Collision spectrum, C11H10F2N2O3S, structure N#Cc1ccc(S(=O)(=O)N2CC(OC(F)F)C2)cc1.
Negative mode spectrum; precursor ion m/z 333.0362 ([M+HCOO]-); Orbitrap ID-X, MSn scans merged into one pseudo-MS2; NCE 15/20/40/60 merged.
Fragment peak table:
* [43.0188, 29] (C2H3O-)
* [44.9978, 1000]
* [102.0350, 59] (C7H4N-)
* [116.0507, 66]
* [117.0459, 21]
* [118.0299, 90]
* [165.9967, 40] (C7H4NO2S-)
* [237.0335, 86] (C10H9N2O3S-)
* [257.0398, 47] (C10H10FN2O3S-)
